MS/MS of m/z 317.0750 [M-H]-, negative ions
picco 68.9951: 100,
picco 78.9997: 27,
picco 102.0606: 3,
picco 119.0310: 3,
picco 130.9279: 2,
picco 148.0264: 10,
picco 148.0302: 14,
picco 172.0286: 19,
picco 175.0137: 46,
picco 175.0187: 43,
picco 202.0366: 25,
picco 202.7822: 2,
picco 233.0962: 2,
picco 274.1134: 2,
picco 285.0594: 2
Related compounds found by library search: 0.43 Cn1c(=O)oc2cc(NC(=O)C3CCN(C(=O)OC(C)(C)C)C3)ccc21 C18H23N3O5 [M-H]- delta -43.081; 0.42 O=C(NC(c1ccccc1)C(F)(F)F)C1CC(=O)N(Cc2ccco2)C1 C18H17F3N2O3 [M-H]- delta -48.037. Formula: C13H13F3N2O4. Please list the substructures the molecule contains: amide, benzene ring, trifluoromethyl. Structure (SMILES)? Cn1c(=O)oc2cc(NC(=O)CCOCC(F)(F)F)ccc21. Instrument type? Bruker timsTOF Pro 2. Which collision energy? 60 eV. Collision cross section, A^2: 181.1.
